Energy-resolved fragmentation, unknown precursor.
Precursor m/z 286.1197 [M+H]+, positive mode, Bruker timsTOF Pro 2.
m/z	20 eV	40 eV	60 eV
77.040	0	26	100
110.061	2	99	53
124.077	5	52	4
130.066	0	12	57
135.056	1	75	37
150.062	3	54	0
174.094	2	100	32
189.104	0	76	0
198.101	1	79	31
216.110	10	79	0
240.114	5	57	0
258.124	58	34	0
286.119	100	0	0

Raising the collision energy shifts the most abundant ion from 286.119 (C15H16N3O3+) to 77.040 (C6H5+).
{"formula": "C15H15N3O3", "smiles": "Cc1cc(-c2noc(-c3noc4c3CCCC4)n2)c(C)o1"}
